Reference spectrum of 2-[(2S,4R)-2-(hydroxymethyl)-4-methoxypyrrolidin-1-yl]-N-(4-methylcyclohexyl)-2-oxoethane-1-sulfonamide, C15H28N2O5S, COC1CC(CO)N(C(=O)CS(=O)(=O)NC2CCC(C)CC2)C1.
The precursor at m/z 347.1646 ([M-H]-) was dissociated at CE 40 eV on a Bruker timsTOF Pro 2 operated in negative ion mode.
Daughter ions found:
MZ 63.963 INT 10, MZ 76.970 INT 6, MZ 78.985 INT 3, MZ 93.997 INT 8, MZ 98.061 INT 5, MZ 118.969 INT 2, MZ 138.092 INT 13, MZ 140.108 INT 21, MZ 168.103 INT 100, MZ 175.067 INT 21, MZ 188.075 INT 8, MZ 190.091 INT 90, MZ 216.070 INT 8
